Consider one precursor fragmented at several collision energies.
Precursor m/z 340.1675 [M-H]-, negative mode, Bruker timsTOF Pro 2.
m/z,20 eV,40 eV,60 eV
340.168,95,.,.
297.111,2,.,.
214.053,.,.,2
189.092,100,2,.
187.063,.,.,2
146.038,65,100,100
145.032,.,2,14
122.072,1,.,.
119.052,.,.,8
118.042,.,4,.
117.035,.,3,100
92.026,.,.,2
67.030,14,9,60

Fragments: 189.092 C12H13O2-, 117.035 C8H5O-, 67.030 C3H3N2-
Formula: C19H23N3O3
Smiles: CCCOc1ccc2c(c1)OCC(C(=O)NC(C)Cn1cccn1)=C2
Name: 7-propoxy-N-[1-(1H-pyrazol-1-yl)propan-2-yl]-2H-chromene-3-carboxamide
